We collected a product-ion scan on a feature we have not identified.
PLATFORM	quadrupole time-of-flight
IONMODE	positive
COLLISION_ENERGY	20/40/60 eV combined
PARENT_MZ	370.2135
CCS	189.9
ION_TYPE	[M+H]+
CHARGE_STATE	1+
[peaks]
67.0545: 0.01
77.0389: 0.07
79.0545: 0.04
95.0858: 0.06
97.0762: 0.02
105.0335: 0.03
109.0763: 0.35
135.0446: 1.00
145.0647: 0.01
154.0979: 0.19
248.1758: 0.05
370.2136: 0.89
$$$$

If [M+H]+ is correct, the neutral compound is 370.2135 - 1.0073 = 369.2062 Da.
10 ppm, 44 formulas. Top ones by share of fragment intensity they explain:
C18H28FN3O4 -0.4 ppm, 100%
C14H27N9OS +0.8 ppm, 100%
C21H27N3O3 +2.7 ppm, 100%
C16H28ClN7O +5.0 ppm, 100%
C15H28N7O2P +5.5 ppm, 100%
Tied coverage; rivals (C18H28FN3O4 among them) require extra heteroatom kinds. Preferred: C21H27N3O3, +2.7 ppm, RDBE 10.
How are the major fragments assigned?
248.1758 C14H22N3O+, loss of C7H6O2
154.0979 C7H12N3O+, loss of C14H16O2
135.0446 C8H7O2+, loss of C13H21N3O
109.0763 C6H9N2+, loss of C15H19NO3
105.0335 C7H5O+, loss of C14H23N3O2
95.0858 C7H11+, loss of C14H17N3O3
79.0545 C6H7+, loss of C15H21N3O3
77.0389 C6H5+, loss of C15H23N3O3; phenyl
The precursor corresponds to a C21H27N3O3 species with structure Cc1cc(C)n(CC(=O)NCC2(c3ccc4c(c3)OCO4)CCCCC2)n1.
